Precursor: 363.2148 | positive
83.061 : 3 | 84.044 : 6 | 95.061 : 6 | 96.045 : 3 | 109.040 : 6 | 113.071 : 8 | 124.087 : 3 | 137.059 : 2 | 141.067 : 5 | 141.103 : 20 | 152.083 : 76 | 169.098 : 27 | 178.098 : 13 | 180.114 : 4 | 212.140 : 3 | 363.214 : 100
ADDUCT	[M+H]+
CANDIDATE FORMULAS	C22H31FOS (-1.2 ppm), C17H26N6O3 (+2.4 ppm), C19H32F2O2S (-4.4 ppm), C21H30O5 (-5.0 ppm), C14H30N6O3S (-6.9 ppm); 39 CHNOPSFCl formulas within 10 ppm
FORMULA	C17H26N6O3
RDBE	8
GROUPS	imide, methoxy, tertiary amine, urea, piperazine, pyrimidine
SMILES	COc1ccnc(N2CCN(CCCN3C(=O)NC(C)(C)C3=O)CC2)n1
INSTRUMENT	Bruker timsTOF Pro 2
COLLISION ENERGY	20/40/60 eV combined
CCS	190.3
